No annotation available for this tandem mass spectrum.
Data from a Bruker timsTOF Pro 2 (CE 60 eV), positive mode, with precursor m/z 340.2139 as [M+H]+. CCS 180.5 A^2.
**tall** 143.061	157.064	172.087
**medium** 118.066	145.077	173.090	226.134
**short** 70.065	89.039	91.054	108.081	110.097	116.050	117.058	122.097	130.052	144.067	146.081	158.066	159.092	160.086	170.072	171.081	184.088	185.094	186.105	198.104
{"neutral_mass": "339.2059", "formula": "C19H25N5O", "groups": "amide; tertiary amine; aniline nitrogen; benzene ring; piperidine; pyrrolidine; pyrimidine", "smiles": "Cc1ccc2ncnc(N3CCC(N4CCCC4C(N)=O)CC3)c2c1"}
